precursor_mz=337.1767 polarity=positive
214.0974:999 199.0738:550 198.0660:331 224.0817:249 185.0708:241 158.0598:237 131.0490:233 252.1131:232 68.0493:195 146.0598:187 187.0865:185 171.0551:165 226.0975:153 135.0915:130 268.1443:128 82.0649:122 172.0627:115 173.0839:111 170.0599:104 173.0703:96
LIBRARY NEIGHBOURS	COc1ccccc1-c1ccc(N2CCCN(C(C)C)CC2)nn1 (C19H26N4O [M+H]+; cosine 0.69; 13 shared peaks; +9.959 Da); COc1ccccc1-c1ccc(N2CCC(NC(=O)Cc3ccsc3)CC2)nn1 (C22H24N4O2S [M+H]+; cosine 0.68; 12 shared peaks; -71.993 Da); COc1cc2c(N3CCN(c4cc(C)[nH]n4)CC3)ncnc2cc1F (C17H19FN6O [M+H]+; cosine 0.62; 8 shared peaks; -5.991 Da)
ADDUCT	[M+H]+
CANDIDATE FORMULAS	C14H25FN2O6 (-0.7 ppm), C18H20N6O (-1.3 ppm), C20H23F3O (-2.0 ppm), C15H29O6P (-2.2 ppm); 19 CHNOPSFCl formulas within 5 ppm
FORMULA	C18H20N6O
PRECURSOR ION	C18H21N6O+
FRAGMENTS	252.1131 C15H14N3O+; 224.0817 C13H10N3O+; 214.0974 C12H12N3O+; 198.0660 C11H8N3O+; 187.0865 C11H11N2O+; 185.0708 C11H9N2O+; 171.0551 C10H7N2O+; 68.0493 C4H6N+
SMILES	COc1ccccc1-c1ccc(N2CCC(n3ccnn3)CC2)nn1
NAME	3-(2-methoxyphenyl)-6-[4-(1H-1,2,3-triazol-1-yl)piperidin-1-yl]pyridazine
INSTRUMENT	Orbitrap ID-X
COLLISION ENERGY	NCE 60%
